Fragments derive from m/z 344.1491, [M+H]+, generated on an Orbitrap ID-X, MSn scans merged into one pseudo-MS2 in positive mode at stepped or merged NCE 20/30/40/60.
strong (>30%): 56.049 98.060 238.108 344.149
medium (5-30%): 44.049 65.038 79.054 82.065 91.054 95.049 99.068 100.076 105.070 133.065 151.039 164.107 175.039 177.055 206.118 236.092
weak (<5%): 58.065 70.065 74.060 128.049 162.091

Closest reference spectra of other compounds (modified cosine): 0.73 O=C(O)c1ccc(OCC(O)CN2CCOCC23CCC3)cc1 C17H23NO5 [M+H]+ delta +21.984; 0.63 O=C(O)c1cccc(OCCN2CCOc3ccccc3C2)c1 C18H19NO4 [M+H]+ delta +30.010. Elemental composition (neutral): C19H21NO5. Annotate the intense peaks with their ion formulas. 238.108 C12H16NO4+, 98.060 C5H8NO+, 56.049 C3H6N+. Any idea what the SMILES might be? C1COc2ccccc2CN1CC(O)COc1ccc(C(=O)O)cc1.
